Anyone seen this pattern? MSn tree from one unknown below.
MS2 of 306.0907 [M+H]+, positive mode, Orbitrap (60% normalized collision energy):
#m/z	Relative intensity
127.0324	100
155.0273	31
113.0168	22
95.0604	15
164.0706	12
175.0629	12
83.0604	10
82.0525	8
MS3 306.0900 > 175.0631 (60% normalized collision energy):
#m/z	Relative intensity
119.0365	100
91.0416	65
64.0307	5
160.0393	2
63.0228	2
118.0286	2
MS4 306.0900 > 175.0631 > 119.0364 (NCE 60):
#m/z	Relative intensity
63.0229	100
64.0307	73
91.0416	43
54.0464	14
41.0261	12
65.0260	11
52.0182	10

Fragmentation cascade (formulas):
C14H16N3O3S+ -(C4H7N2OS)-> C10H9NO2+ -(C3H4O)-> C7H5NO+
Q: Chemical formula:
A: C14H15N3O3S
Q: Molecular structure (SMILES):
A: Cn1ccnc1SCC(=O)Nc1ccc2c(c1)OCCO2
